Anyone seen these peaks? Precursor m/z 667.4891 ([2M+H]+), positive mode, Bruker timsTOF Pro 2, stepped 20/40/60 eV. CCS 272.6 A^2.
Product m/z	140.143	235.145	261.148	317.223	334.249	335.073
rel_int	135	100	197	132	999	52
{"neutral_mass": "333.2416", "formula": "C19H31N3O2", "smiles": "COc1ccc(CN(C)C(=O)NC2CC(C)(C)NC(C)(C)C2)cc1"}
